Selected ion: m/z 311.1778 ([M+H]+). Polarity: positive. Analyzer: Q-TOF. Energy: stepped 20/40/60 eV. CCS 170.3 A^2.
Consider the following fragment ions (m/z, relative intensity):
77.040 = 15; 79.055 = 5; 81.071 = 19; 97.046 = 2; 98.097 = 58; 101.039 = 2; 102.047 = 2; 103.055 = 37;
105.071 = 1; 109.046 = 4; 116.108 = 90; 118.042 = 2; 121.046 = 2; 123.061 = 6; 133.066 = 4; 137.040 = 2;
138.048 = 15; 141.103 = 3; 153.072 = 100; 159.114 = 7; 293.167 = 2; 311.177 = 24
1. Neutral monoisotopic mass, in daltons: 310.1693
2. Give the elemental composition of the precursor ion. C16H24FN2O3+
3. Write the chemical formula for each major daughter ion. 153.072 C9H10FO+; 116.108 C6H14NO+; 98.097 C6H12N+
4. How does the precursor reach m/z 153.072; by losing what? C7H14N2O2
5. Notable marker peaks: 109.046 = fluorobenzyl
6. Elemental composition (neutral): C16H23FN2O3
7. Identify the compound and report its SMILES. COc1cccc(F)c1C(C)NC(=O)NC1CCCCC1O
